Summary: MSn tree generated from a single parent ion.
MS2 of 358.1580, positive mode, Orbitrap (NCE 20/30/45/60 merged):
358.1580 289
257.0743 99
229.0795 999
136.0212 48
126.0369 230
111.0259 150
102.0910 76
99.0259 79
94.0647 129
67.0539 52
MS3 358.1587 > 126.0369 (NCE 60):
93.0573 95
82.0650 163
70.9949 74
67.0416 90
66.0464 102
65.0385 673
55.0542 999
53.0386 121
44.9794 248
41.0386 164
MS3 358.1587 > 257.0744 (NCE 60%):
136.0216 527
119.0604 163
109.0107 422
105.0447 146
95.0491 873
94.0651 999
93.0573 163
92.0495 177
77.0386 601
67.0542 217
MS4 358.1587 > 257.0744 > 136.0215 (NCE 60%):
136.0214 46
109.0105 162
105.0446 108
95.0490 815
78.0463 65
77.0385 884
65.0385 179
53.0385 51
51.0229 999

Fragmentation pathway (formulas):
C19H24N3O2S+ -(C13H16N2O2)-> C6H8NS+
C19H24N3O2S+ -(C5H11NO)-> C14H13N2OS+ -(C7H7NO)-> C7H6NS+
1. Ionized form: [M+H]+
2. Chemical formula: C19H23N3O2S
3. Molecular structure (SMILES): CC1CN(C(=O)C2CCCc3sc(Nc4ccccc4)nc32)CCO1
